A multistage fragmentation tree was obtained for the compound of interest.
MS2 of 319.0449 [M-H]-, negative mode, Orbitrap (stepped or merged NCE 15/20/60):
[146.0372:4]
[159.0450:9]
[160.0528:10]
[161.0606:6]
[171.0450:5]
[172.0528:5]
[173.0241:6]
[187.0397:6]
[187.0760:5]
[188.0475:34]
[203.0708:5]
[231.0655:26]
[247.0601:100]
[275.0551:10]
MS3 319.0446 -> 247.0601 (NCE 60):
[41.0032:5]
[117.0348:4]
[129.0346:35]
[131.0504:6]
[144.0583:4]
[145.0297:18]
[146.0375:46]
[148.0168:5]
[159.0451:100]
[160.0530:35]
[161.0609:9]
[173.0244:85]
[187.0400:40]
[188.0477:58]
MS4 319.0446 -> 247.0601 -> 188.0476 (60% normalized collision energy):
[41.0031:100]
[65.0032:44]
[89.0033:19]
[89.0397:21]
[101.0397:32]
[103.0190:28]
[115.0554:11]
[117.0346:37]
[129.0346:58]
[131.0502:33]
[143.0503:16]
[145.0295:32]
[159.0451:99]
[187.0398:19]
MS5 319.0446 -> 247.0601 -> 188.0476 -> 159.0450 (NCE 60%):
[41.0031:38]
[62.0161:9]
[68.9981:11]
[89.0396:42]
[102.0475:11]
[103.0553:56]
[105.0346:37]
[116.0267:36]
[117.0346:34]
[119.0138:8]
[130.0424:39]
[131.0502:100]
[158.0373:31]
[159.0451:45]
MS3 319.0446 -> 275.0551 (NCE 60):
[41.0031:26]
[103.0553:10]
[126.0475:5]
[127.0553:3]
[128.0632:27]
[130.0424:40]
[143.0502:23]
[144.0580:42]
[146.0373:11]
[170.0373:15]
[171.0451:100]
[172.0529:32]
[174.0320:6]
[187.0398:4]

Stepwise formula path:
C15H11O8- -(C2O3)-> C13H11O5-
C15H11O8- -(CO2)-> C14H11O6-
What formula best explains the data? C15H12O8. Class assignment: Benzoic acids and derivatives. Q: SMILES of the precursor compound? c1(OC)cc(O)c(C(=O)O)c(-c2c(C)cc(C(=O)O)oc2=O)c1. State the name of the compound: alternarian acid.
